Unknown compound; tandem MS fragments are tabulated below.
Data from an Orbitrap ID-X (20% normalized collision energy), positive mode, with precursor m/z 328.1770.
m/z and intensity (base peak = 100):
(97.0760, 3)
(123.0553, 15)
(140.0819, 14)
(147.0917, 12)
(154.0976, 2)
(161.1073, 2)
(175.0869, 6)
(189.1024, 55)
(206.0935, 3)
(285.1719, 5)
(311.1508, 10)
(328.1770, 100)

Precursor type [M+H]+; M(neutral) = 328.1770 - 1.0073 = 327.1697 Da.
My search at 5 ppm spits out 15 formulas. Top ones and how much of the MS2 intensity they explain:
C9H23ClFN9O -0.3 ppm, 67%
C17H21N5O2 +0.6 ppm, 100%
C14H22FN5O3 -2.9 ppm, 100%
C12H22ClN9 +3.2 ppm, 70%
C15H26N3O3P -4.4 ppm, 92%
Tie-break: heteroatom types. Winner C17H21N5O2 (+0.6 ppm, RDBE 10); runner-up C14H22FN5O3 needs more element kinds.
MS2 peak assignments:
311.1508 C17H19N4O2+, loss of ammonia (H3N)
189.1024 C11H13N2O+, loss of C6H9N3O
175.0869 C10H11N2O+, loss of C7H11N3O
147.0917 C9H11N2+, loss of C8H11N3O2
140.0819 C6H10N3O+, loss of C11H12N2O
123.0553 C6H7N2O+, loss of C11H15N3O
97.0760 C5H9N2+, loss of C12H13N3O2
Fragment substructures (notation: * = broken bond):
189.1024 *C(=O)C1C2CCC1(c1ccnn1C)C2
175.0869 *C(=O)C1C2CCC1(c1ccnn1*)C2
140.0819 *NCCc1cnc(=O)[nH]c1
123.0553 *CCc1cnc(=O)[nH]c1
The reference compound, Cn1nccc1C12CCC(C1)C2C(=O)NCCc1cnc(=O)[nH]c1, has the formula C17H21N5O2.
